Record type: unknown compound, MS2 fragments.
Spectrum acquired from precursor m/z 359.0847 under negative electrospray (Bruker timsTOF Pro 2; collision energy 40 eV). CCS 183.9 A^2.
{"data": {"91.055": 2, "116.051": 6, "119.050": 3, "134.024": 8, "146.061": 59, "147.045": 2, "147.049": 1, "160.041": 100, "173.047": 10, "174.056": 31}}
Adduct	[M-H]-
Neutral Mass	360.0922
Formula	C18H14F2N2O4
Rdbe	12
Smiles	Cc1ccc2c(c1)C(=O)N(CC(=O)Nc1cccc(OC(F)F)c1)C2=O
Name	N-[3-(difluoromethoxy)phenyl]-2-(5-methyl-1,3-dioxo-2,3-dihydro-1H-isoindol-2-yl)acetamide
